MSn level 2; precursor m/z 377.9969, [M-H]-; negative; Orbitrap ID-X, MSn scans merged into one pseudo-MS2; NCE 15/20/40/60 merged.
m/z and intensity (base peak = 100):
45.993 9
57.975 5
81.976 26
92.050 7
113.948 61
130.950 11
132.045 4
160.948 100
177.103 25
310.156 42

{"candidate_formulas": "C13H9N5O5S2 (-0.9 ppm), C8H9F4N5O4S2 (+2.6 ppm), C17H7ClN5O2P (+4.2 ppm), C14H12Cl2FNO6 (+4.2 ppm), C14H5N9OS2 (-4.4 ppm); 86 CHNOPSFCl formulas within 5 ppm", "formula": "C13H9N5O5S2", "rdbe": "12", "smiles": "O=c1[nH]nc(Sc2ncc([N+](=O)[O-])s2)n1-c1ccc2c(c1)OCCO2", "name": "BI-78D3"}
